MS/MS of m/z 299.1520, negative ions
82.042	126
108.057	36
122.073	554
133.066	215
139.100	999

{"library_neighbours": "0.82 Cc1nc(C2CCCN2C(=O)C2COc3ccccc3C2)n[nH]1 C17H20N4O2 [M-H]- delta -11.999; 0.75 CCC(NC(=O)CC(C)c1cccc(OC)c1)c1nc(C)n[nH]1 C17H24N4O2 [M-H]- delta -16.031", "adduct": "[M-H]-", "neutral_mass": "300.1586", "formula": "C16H20N4O2", "name": "N-[1-(3-methyl-1H-1,2,4-triazol-5-yl)propyl]-3,4-dihydro-2H-1-benzopyran-4-carboxamide", "smiles": "CCC(NC(=O)C1CCOc2ccccc21)c1nc(C)n[nH]1", "instrument": "Bruker timsTOF Pro 2", "collision_energy": "40 eV", "ccs": "177.0"}
